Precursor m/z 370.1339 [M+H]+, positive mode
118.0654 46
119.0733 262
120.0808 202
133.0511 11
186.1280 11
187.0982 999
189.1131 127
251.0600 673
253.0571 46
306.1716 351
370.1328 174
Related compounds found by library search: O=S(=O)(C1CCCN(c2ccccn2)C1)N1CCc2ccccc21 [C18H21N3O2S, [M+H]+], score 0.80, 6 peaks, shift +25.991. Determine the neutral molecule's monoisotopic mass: 369.1259. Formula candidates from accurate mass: C18H19N5O2S (+1.8 ppm), C12H21F2N5O4S (-4.4 ppm), C22H21ClFNO (-8.0 ppm); 94 CHNOPSFCl formulas within 10 ppm. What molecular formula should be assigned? C18H19N5O2S. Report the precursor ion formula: C18H20N5O2S+. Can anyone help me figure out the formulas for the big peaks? 251.0600 C10H11N4O2S+, 187.0982 C10H11N4+, 119.0733 C8H9N+. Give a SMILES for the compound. N#Cc1ccc(N2CCCC(S(=O)(=O)N3CCc4ccccc43)C2)nn1. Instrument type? Bruker timsTOF Pro 2. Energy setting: 20 eV. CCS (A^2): 184.8.
